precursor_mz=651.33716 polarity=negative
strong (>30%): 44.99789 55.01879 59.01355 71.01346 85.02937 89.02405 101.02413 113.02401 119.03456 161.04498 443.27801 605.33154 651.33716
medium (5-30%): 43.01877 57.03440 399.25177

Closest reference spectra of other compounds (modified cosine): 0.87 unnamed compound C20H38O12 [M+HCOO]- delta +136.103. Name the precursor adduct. [M+HCOO]-. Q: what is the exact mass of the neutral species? 606.3404. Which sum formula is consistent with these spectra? C33H50O10. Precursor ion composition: C34H51O12-. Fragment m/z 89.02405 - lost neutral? C31H46O9. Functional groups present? alcohol; glycoside; steroid-type tetracycle. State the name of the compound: (1beta,3beta,9xi,11alpha,14xi)-1,3,11-Trihydroxyfurosta-5,20(22),25-trien-27-yl beta-D-glucopyranoside. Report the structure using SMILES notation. C=C(CCC1=C(C)C2C(CC3C4CC=C5CC(O)CC(O)C5(C)C4C(O)CC32C)O1)COC1OC(CO)C(O)C(O)C1O. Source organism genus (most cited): Helleborus. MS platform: Orbitrap ID-X, MSn scans merged into one pseudo-MS2. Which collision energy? stepped or merged NCE 20/30/40/60.
